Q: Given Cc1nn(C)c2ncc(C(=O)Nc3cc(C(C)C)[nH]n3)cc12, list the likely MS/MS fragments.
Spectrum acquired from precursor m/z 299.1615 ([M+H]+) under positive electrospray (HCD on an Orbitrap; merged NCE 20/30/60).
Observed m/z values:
ion 56.0492: 55
ion 78.0335: 45
ion 92.0491: 47
ion 105.0443: 71
ion 110.0345: 88
ion 119.0488: 81
ion 119.0599: 128
ion 146.0708: 137
ion 148.0866: 523
ion 152.0816: 129
ion 164.0815: 387
ion 174.0659: 999
ion 190.0861: 340
ion 265.1195: 100
ion 281.1507: 943
ion 299.1616: 889
